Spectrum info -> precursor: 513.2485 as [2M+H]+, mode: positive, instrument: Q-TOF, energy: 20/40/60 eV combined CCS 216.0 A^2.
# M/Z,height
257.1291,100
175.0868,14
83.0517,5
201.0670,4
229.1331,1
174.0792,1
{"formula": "C15H16N2O2", "smiles": "CC1CC1C(=O)Nc1cccc2c(=O)n(C)ccc12"}
